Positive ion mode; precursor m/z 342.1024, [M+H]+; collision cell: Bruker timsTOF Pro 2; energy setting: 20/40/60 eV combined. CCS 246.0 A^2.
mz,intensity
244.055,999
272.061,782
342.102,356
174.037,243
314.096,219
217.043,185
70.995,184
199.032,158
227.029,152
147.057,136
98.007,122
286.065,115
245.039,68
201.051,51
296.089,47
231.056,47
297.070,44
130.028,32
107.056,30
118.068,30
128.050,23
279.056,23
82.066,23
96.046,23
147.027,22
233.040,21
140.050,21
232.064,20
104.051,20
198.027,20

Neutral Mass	341.0946
Formula	C16H15N5O2S
Groups	amide; alcohol; benzene ring; thiazole
Smiles	NC(=O)c1cccc(-c2nc(-c3cn(C4CCC4O)nn3)cs2)c1
